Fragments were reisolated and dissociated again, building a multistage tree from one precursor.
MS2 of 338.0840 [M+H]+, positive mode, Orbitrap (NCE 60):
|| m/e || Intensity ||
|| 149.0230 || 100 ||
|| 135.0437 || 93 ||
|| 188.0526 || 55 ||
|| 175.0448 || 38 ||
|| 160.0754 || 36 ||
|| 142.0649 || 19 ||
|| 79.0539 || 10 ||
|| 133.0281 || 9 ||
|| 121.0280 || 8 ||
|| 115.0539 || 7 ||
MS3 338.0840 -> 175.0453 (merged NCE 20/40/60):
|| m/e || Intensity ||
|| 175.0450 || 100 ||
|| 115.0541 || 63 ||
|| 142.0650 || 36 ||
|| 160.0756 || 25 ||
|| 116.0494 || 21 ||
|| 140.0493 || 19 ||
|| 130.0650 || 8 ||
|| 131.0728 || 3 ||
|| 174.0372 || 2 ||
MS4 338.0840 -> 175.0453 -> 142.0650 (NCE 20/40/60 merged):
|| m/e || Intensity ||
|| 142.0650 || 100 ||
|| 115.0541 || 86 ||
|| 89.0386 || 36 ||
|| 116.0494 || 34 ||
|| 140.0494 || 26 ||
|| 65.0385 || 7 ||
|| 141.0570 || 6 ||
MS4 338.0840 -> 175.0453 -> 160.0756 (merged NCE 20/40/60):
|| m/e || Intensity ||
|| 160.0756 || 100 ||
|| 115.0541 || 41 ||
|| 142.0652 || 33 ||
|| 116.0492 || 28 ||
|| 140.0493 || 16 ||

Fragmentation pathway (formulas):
C19H16NO3S+ -(C9H7O3)-> C10H9NS+ -(HS)-> C10H8N+
Identify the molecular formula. C19H15NO3S
Can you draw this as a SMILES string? Cc1cc(SCC(=O)c2ccc3c(c2)OCO3)nc2ccccc12
